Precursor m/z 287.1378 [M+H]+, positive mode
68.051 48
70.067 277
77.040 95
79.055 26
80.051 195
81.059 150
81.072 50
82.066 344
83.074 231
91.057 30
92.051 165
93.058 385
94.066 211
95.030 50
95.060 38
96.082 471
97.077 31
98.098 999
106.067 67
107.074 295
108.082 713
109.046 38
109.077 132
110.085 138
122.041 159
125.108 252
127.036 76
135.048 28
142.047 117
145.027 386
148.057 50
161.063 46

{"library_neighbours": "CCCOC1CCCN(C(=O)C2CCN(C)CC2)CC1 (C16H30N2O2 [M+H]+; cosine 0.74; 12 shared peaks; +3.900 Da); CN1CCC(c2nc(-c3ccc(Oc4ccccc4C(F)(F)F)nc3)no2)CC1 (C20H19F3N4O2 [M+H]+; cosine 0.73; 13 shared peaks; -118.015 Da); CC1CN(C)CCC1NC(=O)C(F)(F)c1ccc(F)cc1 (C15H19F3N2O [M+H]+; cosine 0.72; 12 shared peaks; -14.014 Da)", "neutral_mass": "286.1293", "formula": "C14H17F3N2O", "smiles": "CN1CCC(NC(=O)C(F)(F)c2ccc(F)cc2)CC1", "instrument": "Bruker timsTOF Pro 2", "collision_energy": "60 eV"}
